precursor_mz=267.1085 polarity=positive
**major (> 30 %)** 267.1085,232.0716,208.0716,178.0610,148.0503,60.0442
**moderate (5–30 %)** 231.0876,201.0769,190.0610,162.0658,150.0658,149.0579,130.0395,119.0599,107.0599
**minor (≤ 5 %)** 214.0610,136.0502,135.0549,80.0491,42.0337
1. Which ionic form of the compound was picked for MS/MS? [M+H]+
2. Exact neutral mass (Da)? 266.1015
3. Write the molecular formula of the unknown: C11H14N4O4
4. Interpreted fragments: 208.0716 C9H10N3O3+, 178.0610 C8H8N3O2+, 148.0503 C7H6N3O+
5. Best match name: Forodesine
6. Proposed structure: O=c1nc[nH]c2c(C3NC(CO)C(O)C3O)c[nH]c12
7. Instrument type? Orbitrap ID-X
8. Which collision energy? merged NCE 20/30/60
